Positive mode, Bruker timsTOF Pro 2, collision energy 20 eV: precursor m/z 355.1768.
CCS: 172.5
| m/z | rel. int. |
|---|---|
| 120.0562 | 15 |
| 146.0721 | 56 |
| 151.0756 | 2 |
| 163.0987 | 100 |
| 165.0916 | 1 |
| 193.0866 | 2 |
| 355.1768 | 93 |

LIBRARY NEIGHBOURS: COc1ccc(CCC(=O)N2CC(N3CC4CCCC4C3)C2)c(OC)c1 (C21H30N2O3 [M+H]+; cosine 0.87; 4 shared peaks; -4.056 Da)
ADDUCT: [M+H]+
FORMULA: C19H22N4O3
SMILES: COc1cccc(CCC(=O)NC(C)c2nnc3ccccn23)c1OC
